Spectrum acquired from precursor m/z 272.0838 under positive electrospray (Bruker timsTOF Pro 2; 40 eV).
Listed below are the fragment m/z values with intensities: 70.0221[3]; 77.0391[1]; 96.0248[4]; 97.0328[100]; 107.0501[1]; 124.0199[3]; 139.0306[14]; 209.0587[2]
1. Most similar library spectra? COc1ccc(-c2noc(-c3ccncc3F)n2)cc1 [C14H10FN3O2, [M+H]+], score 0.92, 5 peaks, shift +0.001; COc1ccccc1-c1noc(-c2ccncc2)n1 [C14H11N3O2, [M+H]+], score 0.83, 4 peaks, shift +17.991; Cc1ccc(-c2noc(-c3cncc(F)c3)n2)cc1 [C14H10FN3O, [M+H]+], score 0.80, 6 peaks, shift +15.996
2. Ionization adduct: [M+H]+
3. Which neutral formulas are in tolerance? C8H18ClN3O3S (+2.9 ppm), C14H10FN3O2 (+3.0 ppm), C12H15FNO3P (-3.1 ppm), C6H15ClFN7S (-6.3 ppm), C9H16F2NO4P (-7.3 ppm); 26 CHNOPSFCl formulas within 10 ppm
4. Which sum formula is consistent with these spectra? C14H10FN3O2
5. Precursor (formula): C14H11FN3O2+
6. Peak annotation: 97.0328 C5H4FN+, 96.0248 C5H3FN+
7. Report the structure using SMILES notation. c1cncc(F)c1-c1nc(-c2cccc(OC)c2)no1
